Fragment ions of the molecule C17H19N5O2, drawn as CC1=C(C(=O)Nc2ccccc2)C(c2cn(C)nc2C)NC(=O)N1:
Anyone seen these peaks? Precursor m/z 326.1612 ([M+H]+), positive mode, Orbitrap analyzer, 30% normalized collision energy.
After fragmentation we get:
84.044   2%, 97.075   78%, 137.034   100% <C6H5N2O2+>, 150.066   2% <C7H8N3O+>, 230.093   52% <C12H12N3O2+>, 233.104   4% <C11H13N4O2+>, 326.163   3% <C17H20N5O2+>
